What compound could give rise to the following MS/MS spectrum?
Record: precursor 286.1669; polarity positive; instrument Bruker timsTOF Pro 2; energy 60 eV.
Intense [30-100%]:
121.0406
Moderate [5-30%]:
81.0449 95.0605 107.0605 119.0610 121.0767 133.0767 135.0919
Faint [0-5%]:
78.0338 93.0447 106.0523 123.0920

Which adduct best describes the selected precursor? [M+H]+. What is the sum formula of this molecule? C15H19N5O. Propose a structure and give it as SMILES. CN(CC1CCc2nccn2C1)C(=O)Nc1ccncc1.
